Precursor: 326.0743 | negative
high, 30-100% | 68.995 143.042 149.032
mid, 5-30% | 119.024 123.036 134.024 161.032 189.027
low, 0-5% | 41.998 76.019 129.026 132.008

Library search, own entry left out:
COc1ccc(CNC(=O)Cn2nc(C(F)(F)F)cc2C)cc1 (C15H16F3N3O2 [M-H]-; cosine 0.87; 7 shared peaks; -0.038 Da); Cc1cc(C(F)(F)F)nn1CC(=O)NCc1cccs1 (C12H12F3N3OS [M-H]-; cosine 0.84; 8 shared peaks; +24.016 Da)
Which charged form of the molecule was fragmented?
[M-H]-
Formulas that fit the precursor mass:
C7H17F3N3O6P (+2.7 ppm), C12H14FN5O3S (+4.4 ppm), C14H12F3N3O3 (-4.6 ppm); 38 CHNOPSFCl formulas within 5 ppm
Formula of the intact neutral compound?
C14H12F3N3O3
Which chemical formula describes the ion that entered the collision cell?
C14H11F3N3O3-
What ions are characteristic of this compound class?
41.998 = cyanate
Structure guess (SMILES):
Cc1cc(C(F)(F)F)nn1CC(=O)Nc1ccc2c(c1)OCO2
Library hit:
N-(1,3-benzodioxol-5-yl)-2-[5-methyl-3-(trifluoromethyl)-1H-pyrazol-1-yl]acetamide
MS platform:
Orbitrap ID-X
Energy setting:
NCE 60
